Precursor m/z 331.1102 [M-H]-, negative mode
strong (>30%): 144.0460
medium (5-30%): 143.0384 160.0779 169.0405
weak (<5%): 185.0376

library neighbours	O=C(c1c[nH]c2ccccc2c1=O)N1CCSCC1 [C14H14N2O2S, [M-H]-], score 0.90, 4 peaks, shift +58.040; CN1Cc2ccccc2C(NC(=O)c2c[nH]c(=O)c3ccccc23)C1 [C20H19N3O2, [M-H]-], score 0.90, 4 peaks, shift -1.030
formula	C20H16N2O3
fragments	185.0376 C10H5N2O2-, 169.0405 C10H5N2O-, 160.0779 C10H10NO-, 144.0460 C9H6NO-, 143.0384 C9H5NO-
smiles	CC(NC(=O)c1c[nH]c(=O)c2ccccc12)c1cc2ccccc2o1
instrument	Bruker timsTOF Pro 2
collision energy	40 eV
ccs	188.7
